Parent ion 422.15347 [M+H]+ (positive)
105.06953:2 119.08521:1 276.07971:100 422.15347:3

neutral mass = 421.1460
formula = C23H23N3O3S
precursor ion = C23H24N3O3S+
class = Benzoxazinones
smiles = CCN1C(=O)COc2ccc(-c3csc(NC(=O)CCc4ccc(C)cc4)n3)cc21
instrument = Orbitrap ID-X
collision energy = NCE 30%
